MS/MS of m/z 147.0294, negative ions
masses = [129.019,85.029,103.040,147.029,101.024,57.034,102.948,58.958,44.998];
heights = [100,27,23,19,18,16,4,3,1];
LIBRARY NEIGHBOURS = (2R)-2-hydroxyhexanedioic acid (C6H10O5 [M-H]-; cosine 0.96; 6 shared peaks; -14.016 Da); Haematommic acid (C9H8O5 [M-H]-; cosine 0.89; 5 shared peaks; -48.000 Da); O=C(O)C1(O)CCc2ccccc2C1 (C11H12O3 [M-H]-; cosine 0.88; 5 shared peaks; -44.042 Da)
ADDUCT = [M-H]-
NEUTRAL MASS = 148.0372
CANDIDATE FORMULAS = C5H8O5 (-3.4 ppm)
FORMULA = C5H8O5
PRECURSOR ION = C5H7O5-
FRAGMENTS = 129.019 C5H5O4-, 103.040 C4H7O3-, 101.024 C4H5O3-, 85.029 C4H5O2-, 57.034 C3H5O-
INSTRUMENT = Orbitrap ID-X
COLLISION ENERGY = NCE 20%
